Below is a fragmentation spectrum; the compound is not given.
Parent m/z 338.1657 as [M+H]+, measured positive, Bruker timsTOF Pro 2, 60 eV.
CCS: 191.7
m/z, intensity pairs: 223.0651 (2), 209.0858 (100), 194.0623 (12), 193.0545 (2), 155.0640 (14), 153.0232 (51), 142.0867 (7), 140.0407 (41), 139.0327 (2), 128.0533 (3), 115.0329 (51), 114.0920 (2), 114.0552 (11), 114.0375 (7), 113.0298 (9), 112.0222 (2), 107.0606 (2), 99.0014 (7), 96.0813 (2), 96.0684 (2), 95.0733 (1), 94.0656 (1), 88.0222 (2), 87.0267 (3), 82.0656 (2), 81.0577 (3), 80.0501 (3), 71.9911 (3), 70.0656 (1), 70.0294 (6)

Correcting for [M+H]+, the parent compound comes out at 338.1657 - 1.0073 = 337.1584 Da.
36 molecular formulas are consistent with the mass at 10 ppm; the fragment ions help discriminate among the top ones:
C15H29ClNO3P +3.2 ppm, 57%
C15H23N5O2S +3.5 ppm, 98%
C14H25ClFN3O3 +4.7 ppm, 75%
C13H25FN3O4P +5.2 ppm, 59%
C10H21F2N9S -7.3 ppm, 91%
The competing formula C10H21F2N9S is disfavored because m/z 114.0552, explained by C15H23N5O2S as C5H8NO2+, is not a subformula ion of it.
Fragment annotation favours C15H23N5O2S, with a +3.5 ppm error and RDBE of 7.
Main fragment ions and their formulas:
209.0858 C9H13N4S+, loss of C6H11NO2
153.0232 C5H5N4S+, loss of C10H19NO2
142.0867 C7H12NO2+, loss of C8H12N4S
114.0552 C5H8NO2+, loss of C10H16N4S
70.0294 C3H4NO+, loss of C12H20N4OS
Putative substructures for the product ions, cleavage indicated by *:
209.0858 *CNc1nn2cc(C(C)(C)C)nc2s1
153.0232 *CNc1nn2cc(*)nc2s1
142.0867 *CCC(=O)N1CCOCC1
114.0552 *C(=O)N1CCOCC1
Correct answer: CC(C)(C)c1cn2nc(NCCC(=O)N3CCOCC3)sc2n1 with formula C15H23N5O2S
